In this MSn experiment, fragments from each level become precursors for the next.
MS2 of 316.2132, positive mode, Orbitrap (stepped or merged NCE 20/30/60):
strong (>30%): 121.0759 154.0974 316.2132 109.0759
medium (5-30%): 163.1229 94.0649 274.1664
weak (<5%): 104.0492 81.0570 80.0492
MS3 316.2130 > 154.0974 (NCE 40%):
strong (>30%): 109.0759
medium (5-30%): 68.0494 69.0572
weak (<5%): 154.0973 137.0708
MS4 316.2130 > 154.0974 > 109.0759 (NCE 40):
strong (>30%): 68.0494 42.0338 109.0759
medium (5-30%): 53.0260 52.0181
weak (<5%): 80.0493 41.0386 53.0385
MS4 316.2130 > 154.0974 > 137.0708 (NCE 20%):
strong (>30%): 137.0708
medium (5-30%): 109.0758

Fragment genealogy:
C17H26N5O+ -(C10H14N2)-> C7H12N3O+ -(CH3NO)-> C6H9N2+
C17H26N5O+ -(C10H14N2)-> C7H12N3O+ -(H3N)-> C7H9N2O+
{"adduct": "[M+H]+", "formula": "C17H25N5O", "smiles": "Cc1n[nH]c(C)c1CC(=O)NC1CCCc2cnn(C(C)C)c21"}
